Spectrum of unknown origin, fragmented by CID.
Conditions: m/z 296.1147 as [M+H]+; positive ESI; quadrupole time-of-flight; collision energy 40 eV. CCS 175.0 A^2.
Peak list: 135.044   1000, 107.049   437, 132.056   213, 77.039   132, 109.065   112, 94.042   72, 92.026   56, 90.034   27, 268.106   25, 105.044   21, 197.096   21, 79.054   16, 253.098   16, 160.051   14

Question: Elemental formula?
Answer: C15H13N5O2
Question: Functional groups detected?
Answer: amide, methoxy, benzene ring
Question: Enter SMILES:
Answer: COc1cccc(C(=O)Nc2ccc(-c3nnn[nH]3)cc2)c1
